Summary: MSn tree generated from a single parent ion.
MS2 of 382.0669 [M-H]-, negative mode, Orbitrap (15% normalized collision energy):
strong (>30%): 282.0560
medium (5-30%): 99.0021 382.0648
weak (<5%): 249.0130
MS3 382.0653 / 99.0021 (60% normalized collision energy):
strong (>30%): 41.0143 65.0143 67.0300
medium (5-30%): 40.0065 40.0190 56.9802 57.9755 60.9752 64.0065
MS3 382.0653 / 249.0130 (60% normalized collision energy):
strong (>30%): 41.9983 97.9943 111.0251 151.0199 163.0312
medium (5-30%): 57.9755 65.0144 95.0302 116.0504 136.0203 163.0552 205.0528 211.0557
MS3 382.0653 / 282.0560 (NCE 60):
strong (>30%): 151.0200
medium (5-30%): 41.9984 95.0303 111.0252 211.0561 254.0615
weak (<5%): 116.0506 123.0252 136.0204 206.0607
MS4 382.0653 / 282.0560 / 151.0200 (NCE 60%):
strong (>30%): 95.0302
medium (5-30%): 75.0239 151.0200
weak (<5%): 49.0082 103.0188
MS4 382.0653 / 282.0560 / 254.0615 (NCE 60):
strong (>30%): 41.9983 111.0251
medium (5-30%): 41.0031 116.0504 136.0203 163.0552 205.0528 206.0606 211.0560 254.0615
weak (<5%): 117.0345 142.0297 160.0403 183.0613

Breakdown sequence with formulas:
C19H13FN3O3S-, minus C16H10FNO3 gives C3H3N2S-
{"formula": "C19H14FN3O3S", "class": "Isoindoles and derivatives / Isoindolines", "smiles": "O=C(Nc1nccs1)C(c1cc(F)ccc1O)N1Cc2ccccc2C1=O"}
